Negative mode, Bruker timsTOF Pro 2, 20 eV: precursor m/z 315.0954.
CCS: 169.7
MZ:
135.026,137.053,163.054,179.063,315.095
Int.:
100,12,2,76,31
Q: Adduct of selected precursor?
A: [M-H]-
Q: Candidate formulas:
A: C17H14F2N2O2 (+1.1 ppm), C13H26Cl2O2S (-1.2 ppm), C10H21ClN2O7 (-3.3 ppm), C12H14F6N2O (+5.2 ppm), C17H17FN2OS (-6.0 ppm); 60 CHNOPSFCl formulas within 10 ppm
Q: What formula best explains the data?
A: C17H14F2N2O2
Q: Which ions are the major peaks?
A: 179.063 C9H8FN2O-
Q: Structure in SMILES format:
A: c1c(F)ccc2c1NC(=O)CCN2C(=O)Cc1cccc(F)c1
Q: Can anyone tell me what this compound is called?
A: 8-fluoro-5-[2-(3-fluorophenyl)acetyl]-2,3,4,5-tetrahydro-1H-1,5-benzodiazepin-2-one
